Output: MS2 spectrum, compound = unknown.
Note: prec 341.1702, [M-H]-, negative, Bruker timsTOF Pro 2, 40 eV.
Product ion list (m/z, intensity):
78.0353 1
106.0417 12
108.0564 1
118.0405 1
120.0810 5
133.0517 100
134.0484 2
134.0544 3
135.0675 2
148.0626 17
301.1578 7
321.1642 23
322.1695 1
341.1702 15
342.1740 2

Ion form [M-H]-; neutral M computed as 341.1702 + 1.0073 = 342.1775.
A 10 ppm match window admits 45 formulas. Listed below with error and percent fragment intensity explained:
C15H21F3N6 -1.5 ppm, 82%
C12H22N8O4 +3.1 ppm, 69%
C13H23FN8S +7.1 ppm, 69%
C17H22N6O2 -8.6 ppm, 69%
m/z 321.1642: C15H19F2N6- (C15H21F3N6); unassigned (C12H22N8O4).
The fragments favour C15H21F3N6 (-1.5 ppm; RDBE 7).
Breaking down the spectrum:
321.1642 C15H19F2N6-, loss of hydrogen fluoride (FH)
301.1578 C15H18FN6-, loss of F2H2
148.0626 C6H6N5-, loss of C9H14F3N
133.0517 C6H5N4-, loss of C9H15F3N2
120.0810 C8H10N-, loss of C7H10F3N5
Everything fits Cc1nnc2ccc(NCCC3CCN(CC(F)(F)F)CC3)nn12, a C15H21F3N6 molecule.
